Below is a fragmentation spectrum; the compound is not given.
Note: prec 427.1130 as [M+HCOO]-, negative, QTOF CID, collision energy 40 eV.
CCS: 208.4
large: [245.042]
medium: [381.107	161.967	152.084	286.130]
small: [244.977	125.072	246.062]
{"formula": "C16H22N4O3S2", "groups": "amide, sulfonamide, piperidine, thiophene, pyrazole", "smiles": "Cc1nn(C)cc1CC(=O)NC1CCCN(S(=O)(=O)c2cccs2)C1"}
